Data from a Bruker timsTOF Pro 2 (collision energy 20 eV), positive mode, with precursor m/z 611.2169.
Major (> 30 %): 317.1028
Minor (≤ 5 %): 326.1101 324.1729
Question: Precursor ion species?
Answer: [2M+Na]+
Question: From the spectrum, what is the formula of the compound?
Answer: C15H19ClN2O2
Question: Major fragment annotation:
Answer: 317.1028 C15H19ClN2NaO2+
